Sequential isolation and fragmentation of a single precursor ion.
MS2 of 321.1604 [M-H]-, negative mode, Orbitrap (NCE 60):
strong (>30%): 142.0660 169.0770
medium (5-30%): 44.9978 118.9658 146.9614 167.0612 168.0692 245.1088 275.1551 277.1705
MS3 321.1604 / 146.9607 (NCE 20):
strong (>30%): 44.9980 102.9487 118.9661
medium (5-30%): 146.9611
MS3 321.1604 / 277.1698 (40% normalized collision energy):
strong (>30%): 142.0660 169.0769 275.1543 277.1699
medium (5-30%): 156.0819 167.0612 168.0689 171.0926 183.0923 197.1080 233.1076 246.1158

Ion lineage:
C20H21N2O2-, minus CO2 gives C19H21N2-
FORMULA: C20H22N2O2
SMILES: CCC12C=C(C(=O)O)n3c4c(c5ccccc53)CCN(CCC1)C42
NAME: Apovincaminic acid
